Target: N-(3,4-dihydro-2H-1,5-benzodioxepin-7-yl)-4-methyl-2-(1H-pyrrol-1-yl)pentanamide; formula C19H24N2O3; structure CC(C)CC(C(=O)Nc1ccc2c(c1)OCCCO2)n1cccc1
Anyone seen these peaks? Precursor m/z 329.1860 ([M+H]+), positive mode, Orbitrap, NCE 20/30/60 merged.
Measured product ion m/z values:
strong (>30%): 136.1118 [C9H14N+] 80.0490 [C5H6N+]
medium (5-30%): 329.1860 [C19H25N2O3+] 94.0646 [C6H8N+]
weak (<5%): 43.0540 [C3H7+]
